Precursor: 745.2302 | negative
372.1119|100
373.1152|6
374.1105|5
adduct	[2M-H]-
formula	C19H20ClN3O3
rdbe	11
instrument	Bruker timsTOF Pro 2
collision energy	20 eV
ccs	269.9
